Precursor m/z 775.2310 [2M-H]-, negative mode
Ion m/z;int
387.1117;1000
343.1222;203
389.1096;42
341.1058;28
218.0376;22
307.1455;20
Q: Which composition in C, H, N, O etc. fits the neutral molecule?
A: C20H21ClN2O4
Q: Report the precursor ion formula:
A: C40H41Cl2N4O8-
Q: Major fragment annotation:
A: 387.1117 C20H20ClN2O4-; 343.1222 C19H20ClN2O2-
Q: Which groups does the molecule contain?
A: carboxylic acid; amide; benzene ring; pyridine; piperidine; aryl chloride
Q: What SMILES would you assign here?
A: c1cccc(Cl)c1Cn1cc(C(=O)N2CC(C(=O)O)CCC2C)ccc1=O
Q: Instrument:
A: Bruker timsTOF Pro 2
Q: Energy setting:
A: 20/40/60 eV combined
Q: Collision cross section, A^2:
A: 261.7
